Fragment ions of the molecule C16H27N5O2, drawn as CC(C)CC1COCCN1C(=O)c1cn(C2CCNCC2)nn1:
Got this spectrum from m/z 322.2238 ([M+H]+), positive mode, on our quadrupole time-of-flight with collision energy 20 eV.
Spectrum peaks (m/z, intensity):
peak_mz = 82.066 h = 23.3 ann = C5H8N+; peak_mz = 84.081 h = 100.0 ann = C5H10N+; peak_mz = 144.139 h = 28.0 ann = C8H18NO+; peak_mz = 151.087 h = 12.0; peak_mz = 182.118 h = 5.4; peak_mz = 184.133 h = 3.8; peak_mz = 196.134 h = 4.7; peak_mz = 211.145 h = 17.8;
peak_mz = 213.160 h = 15.4; peak_mz = 239.162 h = 40.3; peak_mz = 251.176 h = 8.1; peak_mz = 322.224 h = 34.1 ann = C16H28N5O2+
